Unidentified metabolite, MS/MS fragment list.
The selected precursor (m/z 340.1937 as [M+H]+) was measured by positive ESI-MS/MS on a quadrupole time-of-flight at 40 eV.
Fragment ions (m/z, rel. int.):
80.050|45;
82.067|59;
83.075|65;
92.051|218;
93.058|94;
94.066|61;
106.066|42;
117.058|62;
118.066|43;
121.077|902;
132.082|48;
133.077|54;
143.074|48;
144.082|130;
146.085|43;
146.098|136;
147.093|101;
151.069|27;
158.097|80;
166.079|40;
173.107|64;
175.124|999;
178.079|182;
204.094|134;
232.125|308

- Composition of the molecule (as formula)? C19H22FN5
- Top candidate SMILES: C1CC(Nc2nc3c(F)cccc3n2C)CCN1Cc1ccccn1
- Name: 4-fluoro-1-methyl-N-{1-[(pyridin-2-yl)methyl]piperidin-4-yl}-1H-1,3-benzodiazol-2-amine
